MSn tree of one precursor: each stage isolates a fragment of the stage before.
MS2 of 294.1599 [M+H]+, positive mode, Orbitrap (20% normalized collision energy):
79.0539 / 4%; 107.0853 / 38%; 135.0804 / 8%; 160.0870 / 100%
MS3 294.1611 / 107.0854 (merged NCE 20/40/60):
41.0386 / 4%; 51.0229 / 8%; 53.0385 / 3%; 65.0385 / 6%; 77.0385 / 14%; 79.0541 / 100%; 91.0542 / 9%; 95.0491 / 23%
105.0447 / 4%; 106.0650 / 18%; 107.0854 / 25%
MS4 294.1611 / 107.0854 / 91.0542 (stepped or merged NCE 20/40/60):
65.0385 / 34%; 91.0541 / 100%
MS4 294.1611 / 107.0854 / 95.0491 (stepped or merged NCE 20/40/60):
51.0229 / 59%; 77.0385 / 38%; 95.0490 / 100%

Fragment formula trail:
C18H20N3O+, minus C10H9N3O gives C8H11+, minus CH4 gives C7H7+
{"formula": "C18H19N3O", "smiles": "O=C(Nc1[nH]ncc1-c1ccccc1)C1CC2C=CC1CC2"}
